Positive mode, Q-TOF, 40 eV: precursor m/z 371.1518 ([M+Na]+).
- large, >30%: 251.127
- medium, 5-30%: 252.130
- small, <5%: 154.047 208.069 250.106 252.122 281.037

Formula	C17H24N4O2S
Rdbe	8
Smiles	CC(C)(C)S(=O)(=O)c1ccc(N2CCC(n3ccnc3)CC2)cn1
Name	5-[4-(1H-imidazol-1-yl)piperidin-1-yl]-2-(2-methylpropane-2-sulfonyl)pyridine
